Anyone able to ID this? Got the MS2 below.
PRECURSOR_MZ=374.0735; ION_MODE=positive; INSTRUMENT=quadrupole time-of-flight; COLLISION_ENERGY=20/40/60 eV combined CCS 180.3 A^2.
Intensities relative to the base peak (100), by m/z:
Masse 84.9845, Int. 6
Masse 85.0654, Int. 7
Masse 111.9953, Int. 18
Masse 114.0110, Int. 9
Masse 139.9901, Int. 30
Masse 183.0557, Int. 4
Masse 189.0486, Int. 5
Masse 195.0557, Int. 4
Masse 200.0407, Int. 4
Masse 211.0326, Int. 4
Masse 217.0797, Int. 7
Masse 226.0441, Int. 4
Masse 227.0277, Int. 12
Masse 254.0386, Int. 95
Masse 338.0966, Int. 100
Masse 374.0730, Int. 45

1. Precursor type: [M+H]+
2. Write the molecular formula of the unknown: C18H16ClN3O2S
3. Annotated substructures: amide, benzene ring, pyridine, thiazole, aryl chloride
4. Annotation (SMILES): O=C(c1ccncc1Cl)N(CC1CCCO1)c1nc2ccccc2s1
5. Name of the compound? N-(1,3-benzothiazol-2-yl)-3-chloro-N-[(oxolan-2-yl)methyl]pyridine-4-carboxamide
